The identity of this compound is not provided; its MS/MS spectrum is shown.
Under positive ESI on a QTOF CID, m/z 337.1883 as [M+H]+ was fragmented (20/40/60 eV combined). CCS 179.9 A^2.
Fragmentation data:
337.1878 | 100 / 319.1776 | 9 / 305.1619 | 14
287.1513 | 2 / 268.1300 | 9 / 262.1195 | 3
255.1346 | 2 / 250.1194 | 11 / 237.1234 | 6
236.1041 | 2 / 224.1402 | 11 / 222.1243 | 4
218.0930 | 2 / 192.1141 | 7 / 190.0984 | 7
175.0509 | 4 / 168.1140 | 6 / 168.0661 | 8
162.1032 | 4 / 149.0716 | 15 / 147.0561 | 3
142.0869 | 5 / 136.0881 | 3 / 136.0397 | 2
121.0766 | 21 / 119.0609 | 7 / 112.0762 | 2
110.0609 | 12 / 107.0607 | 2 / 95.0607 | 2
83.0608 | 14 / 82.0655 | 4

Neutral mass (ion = [M+H]+): 337.1883 - 1.0073 = 336.1810 Da.
Formula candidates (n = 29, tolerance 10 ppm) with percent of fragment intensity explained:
C14H21FN8O -3.6 ppm, 58%
C16H24N4O4 +3.8 ppm, 96%
C14H26F2N4OS +4.4 ppm, 64%
C11H25ClN8O2 +6.3 ppm, 55%
C10H25N8O3P +6.8 ppm, 76%
The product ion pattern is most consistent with C16H24N4O4 (mass error +3.8 ppm, RDBE 7).
Annotated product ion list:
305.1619 C15H21N4O3+, loss of methanol (CH4O)
149.0716 C8H9N2O+, loss of C8H16N2O3
121.0766 C7H9N2+, loss of C9H16N2O4
110.0609 C6H8NO+, loss of C10H17N3O3
83.0608 C4H7N2+, loss of C12H18N2O4
Substructure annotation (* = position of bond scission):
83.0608 *c1nccn1C
Spectrum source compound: C1(C(=O)NC2(CO)CC2)CC(=O)N(CCOC)C1c1nccn1C, C16H24N4O4.
